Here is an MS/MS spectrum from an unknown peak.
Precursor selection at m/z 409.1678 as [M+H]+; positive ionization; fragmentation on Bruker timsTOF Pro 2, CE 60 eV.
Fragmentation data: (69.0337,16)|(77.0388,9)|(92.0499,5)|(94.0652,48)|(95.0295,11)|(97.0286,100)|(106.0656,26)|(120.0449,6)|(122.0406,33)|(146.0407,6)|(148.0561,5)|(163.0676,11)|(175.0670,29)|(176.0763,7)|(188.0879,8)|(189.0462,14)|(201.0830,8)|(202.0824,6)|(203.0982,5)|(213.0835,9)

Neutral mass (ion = [M+H]+): 409.1678 - 1.0073 = 408.1605 Da.
At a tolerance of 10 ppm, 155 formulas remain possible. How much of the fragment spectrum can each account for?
C19H22F2N4O4 -1.0 ppm, 96%
C22H21FN4O3 +1.8 ppm, 100%
C14H28N6O4S2 -2.0 ppm, 96%
C20H23F3N4S +2.4 ppm, 96%
C12H22F2N10O2S -2.6 ppm, 100%
Candidate C22H21FN4O3 preferred (+1.8 ppm, RDBE 14); candidates such as C12H22F2N10O2S achieve the same coverage only with more heteroatom kinds.
What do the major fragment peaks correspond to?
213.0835 C13H10FN2+, loss of C9H12N2O3
189.0462 C10H6FN2O+, loss of C12H16N2O2
175.0670 C10H8FN2+, loss of C12H14N2O3
163.0676 C9H8FN2+, loss of C13H14N2O3
106.0656 C7H8N+, loss of C15H14FN3O3
97.0286 C5H5O2+, loss of C17H17FN4O
95.0295 C6H4F+, loss of C16H18N4O3
94.0652 C6H8N+, loss of C16H14FN3O3
69.0337 C4H5O+, loss of C18H17FN4O2
Candidate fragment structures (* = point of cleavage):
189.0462 *OC(*)c1cnn(-c2ccccc2F)c1
175.0670 *C(*)c1cnn(-c2ccccc2F)c1
163.0676 *c1cnn(-c2ccccc2F)c1
97.0286 *C(=O)C1CCOC1*
Formula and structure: C22H21FN4O3; O=C(CNC(=O)C1CCOC1c1cnn(-c2ccccc2F)c1)Nc1ccccc1
